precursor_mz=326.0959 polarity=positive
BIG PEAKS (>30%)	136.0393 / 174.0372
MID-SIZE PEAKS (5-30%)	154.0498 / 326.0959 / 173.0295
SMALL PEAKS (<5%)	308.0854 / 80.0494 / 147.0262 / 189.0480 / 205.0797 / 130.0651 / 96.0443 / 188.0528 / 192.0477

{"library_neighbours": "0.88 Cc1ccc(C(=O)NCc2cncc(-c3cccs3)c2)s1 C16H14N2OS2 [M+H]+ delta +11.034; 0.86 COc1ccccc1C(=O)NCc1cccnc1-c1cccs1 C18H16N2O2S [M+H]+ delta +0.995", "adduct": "[M+H]+", "formula": "C17H15N3O2S", "neutral_losses": "H2O (water) to 308.0854", "smiles": "COc1ncccc1C(=O)NCc1cncc(-c2ccsc2)c1", "instrument": "Orbitrap ID-X", "collision_energy": "NCE 45%"}
